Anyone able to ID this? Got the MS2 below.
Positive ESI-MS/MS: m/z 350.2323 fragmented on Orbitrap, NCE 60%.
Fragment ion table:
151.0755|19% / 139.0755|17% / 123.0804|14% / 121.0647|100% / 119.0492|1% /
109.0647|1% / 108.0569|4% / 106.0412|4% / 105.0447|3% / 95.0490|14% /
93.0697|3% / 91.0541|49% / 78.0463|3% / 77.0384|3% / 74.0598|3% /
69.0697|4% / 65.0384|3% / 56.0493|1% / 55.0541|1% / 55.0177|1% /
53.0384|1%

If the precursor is [M+H]+, then M = 350.2323 - 1.0073 = 349.2250 Da.
10 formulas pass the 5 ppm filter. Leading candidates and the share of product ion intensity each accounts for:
C20H31NO4 -0.8 ppm, 99%
C13H28FN7O3 +3.6 ppm, 30%
C21H27N5 -4.6 ppm, 28%
Note: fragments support C20H31NO4 best. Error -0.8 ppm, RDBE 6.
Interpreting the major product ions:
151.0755 C9H11O2+, loss of C11H21NO2
139.0755 C8H11O2+, loss of C12H21NO2
121.0647 C8H9O+, loss of C12H23NO3
95.0490 C6H7O+, loss of C14H25NO3
91.0541 C7H7+, loss of C13H25NO4; benzyl/tropylium
Cleaved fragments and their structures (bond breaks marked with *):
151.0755 *Cc1cc(OC)ccc1OC
139.0755 *c1cc(OC)ccc1OC
ID: COc1ccc(OC)c(CN(CCO)C(=O)CC2CCCCCC2)c1  FORMULA: C20H31NO4
